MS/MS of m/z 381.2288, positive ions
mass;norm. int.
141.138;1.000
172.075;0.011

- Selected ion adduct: [M+H]+
- Enter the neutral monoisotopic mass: 380.2212
- Which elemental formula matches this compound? C22H28N4O2
- Give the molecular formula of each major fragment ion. 141.138 C8H17N2+
- Please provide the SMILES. O=C(NCc1ccc(Cn2ccccc2=O)cc1)N1CCN2CCCCC2C1
- Which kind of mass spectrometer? Orbitrap ID-X
- Collision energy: 30% (normalized)
